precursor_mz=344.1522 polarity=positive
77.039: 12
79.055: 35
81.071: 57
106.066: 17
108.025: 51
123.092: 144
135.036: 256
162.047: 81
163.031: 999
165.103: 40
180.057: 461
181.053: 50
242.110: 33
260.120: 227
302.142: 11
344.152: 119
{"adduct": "[M+H]+", "formula": "C17H18FN5O2", "fragments": "180.057 C8H7FN3O+; 163.031 C8H4FN2O+; 135.036 C7H4FN2+", "name": "6-fluoro-N-[1-(5-methyl-1,2,4-oxadiazol-3-yl)cyclohexyl]-1H-1,3-benzodiazole-4-carboxamide", "smiles": "c1(C)nc(C2(NC(=O)c3cc(F)cc4[nH]cnc34)CCCCC2)no1", "instrument": "Bruker timsTOF Pro 2", "collision_energy": "20/40/60 eV combined", "ccs": "178.2"}
